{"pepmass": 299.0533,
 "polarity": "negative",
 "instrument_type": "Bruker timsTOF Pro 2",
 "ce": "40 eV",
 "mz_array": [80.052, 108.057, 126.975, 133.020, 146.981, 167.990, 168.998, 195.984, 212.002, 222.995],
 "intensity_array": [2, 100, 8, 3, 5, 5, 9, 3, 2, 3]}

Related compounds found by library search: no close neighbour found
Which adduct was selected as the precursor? [M-H]-
Which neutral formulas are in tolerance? C11H18ClFO4S (+2.5 ppm), C9H9FN6O5 (-4.2 ppm), C12H11ClF2N4O (+5.4 ppm), C12H10F6O2 (+6.9 ppm), C10H15F3N2OS2 (+9.3 ppm); 62 CHNOPSFCl formulas within 10 ppm
MolecularFormula: C12H11ClF2N4O
Fragment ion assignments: 146.981 C6H2ClF2-; 126.975 C6HClF-; 108.057 C5H6N3-
Report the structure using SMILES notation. Fc1cc(C(=O)NC(C)(C)c2nnc[nH]2)c(F)cc1Cl
Chemical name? 4-chloro-2,5-difluoro-N-[2-(4H-1,2,4-triazol-3-yl)propan-2-yl]benzamide
